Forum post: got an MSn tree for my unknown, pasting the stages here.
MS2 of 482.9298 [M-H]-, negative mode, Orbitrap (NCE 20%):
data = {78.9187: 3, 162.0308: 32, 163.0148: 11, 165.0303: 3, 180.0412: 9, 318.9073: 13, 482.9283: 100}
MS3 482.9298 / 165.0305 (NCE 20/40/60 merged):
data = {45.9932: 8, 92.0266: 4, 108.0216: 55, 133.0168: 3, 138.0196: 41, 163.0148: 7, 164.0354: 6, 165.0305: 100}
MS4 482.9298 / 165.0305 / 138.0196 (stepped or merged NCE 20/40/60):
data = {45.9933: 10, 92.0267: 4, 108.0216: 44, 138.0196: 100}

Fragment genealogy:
C16H13Br2N4O4-, minus C9H8Br2N2O gives C7H5N2O3-, minus CHN gives C6H4NO3-
1. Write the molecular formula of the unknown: C16H14Br2N4O4
2. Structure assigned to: L67
3. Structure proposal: Cc1c(Br)cc(NCC(=O)NN=Cc2cc([N+](=O)[O-])ccc2O)cc1Br
